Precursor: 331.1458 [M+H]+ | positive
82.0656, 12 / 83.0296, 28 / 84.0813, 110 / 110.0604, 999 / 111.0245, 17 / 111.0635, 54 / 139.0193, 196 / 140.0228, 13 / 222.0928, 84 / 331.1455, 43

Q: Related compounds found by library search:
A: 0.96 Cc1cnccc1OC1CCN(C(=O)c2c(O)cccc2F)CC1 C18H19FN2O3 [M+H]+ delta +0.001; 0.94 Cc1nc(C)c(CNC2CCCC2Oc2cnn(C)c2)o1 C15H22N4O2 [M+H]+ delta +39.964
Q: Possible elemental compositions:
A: C11H19FN8OS (-0.4 ppm), C18H19FN2O3 (+1.7 ppm), C10H23FN4O5S (+3.6 ppm), C14H23F4O2P (+4.1 ppm), C10H24ClFN6OS (-5.9 ppm); 57 CHNOPSFCl formulas within 10 ppm
Q: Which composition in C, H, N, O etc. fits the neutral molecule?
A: C18H19FN2O3
Q: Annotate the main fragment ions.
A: 222.0928 C12H13FNO2+, 139.0193 C7H4FO2+, 110.0604 C6H8NO+, 84.0813 C5H10N+
Q: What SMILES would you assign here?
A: Oc1c(F)cccc1C(=O)N1CCC(Oc2ccncc2C)CC1
Q: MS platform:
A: Bruker timsTOF Pro 2
Q: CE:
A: stepped 20/40/60 eV
Q: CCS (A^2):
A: 181.0
